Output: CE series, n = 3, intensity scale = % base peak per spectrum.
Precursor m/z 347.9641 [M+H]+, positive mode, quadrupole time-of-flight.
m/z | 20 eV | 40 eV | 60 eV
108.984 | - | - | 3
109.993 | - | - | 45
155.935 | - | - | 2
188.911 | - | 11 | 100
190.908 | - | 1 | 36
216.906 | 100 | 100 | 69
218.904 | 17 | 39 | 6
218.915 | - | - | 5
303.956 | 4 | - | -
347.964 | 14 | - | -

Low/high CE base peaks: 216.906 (C7H3BrClO+) / 188.911 (C6H3BrCl+).
Neutral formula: C12H11BrClNO4
Annotated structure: Brc1ccc(C(=O)N2CCOC(C(=O)O)C2)c(Cl)c1
